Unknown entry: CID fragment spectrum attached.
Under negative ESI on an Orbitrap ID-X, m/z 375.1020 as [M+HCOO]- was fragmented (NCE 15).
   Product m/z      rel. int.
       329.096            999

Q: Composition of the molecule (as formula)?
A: C17H18N2O3S
Q: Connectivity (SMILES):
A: CC(=O)Nc1ccc(S(=O)(=O)N2CCc3ccccc3C2)cc1
